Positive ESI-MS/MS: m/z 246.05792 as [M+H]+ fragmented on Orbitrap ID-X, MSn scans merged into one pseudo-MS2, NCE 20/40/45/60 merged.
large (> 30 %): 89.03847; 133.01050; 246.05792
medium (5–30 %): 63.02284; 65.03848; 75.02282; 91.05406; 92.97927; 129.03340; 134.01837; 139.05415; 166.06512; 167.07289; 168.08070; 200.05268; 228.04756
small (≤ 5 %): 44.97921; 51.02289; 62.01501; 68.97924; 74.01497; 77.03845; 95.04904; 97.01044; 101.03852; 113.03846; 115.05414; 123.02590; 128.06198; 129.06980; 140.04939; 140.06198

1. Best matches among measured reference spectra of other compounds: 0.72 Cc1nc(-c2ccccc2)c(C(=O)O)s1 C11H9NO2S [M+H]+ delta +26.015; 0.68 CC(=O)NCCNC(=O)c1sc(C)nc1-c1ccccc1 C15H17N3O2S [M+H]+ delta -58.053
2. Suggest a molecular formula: C13H11NO2S
3. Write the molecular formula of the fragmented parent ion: C13H12NO2S+
4. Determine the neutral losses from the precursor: H2O (water) to 228.04756; CH2O2 (formic acid (or H2O + CO)) to 200.05268
5. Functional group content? carboxylic acid, benzene ring, thiazole
6. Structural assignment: O=C(O)c1sc(C2CC2)nc1-c1ccccc1
